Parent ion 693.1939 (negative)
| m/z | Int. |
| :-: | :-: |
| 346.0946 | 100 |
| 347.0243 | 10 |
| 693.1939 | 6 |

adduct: [2M-H]-
formula: C15H19F2NO4S
instrument: Bruker timsTOF Pro 2
collision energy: 20 eV
ccs: 240.4
